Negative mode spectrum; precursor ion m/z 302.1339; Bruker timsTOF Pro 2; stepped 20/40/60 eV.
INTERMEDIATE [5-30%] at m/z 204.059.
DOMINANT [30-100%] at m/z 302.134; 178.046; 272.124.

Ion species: [M-H]-
Which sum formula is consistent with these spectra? C16H21N3OS
Which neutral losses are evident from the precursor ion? CH2O (formaldehyde) to 272.124
What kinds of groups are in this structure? thiophene, pyrimidine
Can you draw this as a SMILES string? Cc1sc2ncnc(NC3CCC4(CC3)COC4)c2c1C
